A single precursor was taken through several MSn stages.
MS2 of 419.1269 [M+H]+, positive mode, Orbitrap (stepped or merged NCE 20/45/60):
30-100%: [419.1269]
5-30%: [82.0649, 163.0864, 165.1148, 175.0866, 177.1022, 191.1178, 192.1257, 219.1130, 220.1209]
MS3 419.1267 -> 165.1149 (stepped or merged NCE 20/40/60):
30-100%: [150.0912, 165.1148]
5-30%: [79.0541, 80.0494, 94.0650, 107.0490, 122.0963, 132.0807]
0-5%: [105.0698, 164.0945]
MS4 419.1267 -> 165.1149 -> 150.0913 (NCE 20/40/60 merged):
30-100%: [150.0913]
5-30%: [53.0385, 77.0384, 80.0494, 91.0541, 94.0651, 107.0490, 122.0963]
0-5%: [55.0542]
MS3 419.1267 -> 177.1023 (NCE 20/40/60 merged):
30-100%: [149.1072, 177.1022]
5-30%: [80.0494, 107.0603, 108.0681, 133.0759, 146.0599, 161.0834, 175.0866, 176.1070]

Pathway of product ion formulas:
C20H23N2O6S+ -(C10H8NO5S)-> C10H15NO+ -(CH3)-> C9H12NO+
C20H23N2O6S+ -(C10H10O5S)-> C10H13N2O+
Question: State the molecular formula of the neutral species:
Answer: C20H22N2O6S
Question: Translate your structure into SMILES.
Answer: c1cc2c(cc1S(=O)(=O)Nc1ccc(N3CCCCC3=O)c(OC)c1)OCCO2
